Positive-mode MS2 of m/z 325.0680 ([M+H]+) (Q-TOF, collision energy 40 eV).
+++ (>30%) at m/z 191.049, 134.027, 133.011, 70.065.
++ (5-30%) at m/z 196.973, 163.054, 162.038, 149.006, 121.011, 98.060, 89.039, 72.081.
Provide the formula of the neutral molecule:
C14H16N2O3S2
What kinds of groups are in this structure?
amide, sulfonamide, benzene ring, pyrrolidine, thiophene
Which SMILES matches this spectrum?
O=C(CNS(=O)(=O)c1cc2ccccc2s1)N1CCCC1
